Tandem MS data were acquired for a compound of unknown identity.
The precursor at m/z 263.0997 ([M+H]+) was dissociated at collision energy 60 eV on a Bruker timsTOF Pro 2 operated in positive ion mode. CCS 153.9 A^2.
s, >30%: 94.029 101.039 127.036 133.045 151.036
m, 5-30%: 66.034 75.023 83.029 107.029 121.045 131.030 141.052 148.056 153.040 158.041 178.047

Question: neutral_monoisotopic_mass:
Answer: 262.0918
Question: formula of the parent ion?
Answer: C14H13F2N2O+
Question: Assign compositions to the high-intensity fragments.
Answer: 158.041 C10H5FN+, 151.036 C9H5F2+, 131.030 C9H4F+, 127.036 C7H5F2+, 107.029 C7H4F+, 101.039 C8H5+, 94.029 C5H4NO+, 66.034 C4H4N+
Question: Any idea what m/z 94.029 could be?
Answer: C5H4NO+
Question: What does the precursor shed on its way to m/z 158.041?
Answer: C4H8FNO
Question: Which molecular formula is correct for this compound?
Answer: C14H12F2N2O
Question: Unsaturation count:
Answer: 9
Question: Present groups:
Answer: amide, benzene ring, aryl fluoride
Question: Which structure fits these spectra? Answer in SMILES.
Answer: O=C(c1ccc[nH]1)N1CCc2c(F)ccc(F)c2C1
